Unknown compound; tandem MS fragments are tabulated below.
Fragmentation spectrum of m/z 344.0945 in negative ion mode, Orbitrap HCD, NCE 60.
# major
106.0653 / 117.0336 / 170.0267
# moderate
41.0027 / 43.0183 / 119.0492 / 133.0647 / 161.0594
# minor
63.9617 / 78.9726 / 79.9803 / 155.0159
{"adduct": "[M-H]-", "formula": "C18H19NO4S", "smiles": "Cc1cccc(S(=O)(=O)NCCC(O)c2cc3ccccc3o2)c1"}
